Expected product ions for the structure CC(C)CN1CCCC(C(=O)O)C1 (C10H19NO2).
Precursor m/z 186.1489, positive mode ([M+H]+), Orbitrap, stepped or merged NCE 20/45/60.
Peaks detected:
m/z|INTENSITY|annotation
41.0385|3|C3H5+
44.0494|3|C2H6N+
55.0540|3|C4H7+
56.0493|11|C3H6N+
57.0697|18|C4H9+
84.0805|41|C5H10N+
100.1118|6|C6H14N+
112.0756|9|C6H10NO+
130.0862|4|C6H12NO2+
140.1433|10|C9H18N+
168.1384|8|C10H18NO+
186.1488|100|C10H20NO2+
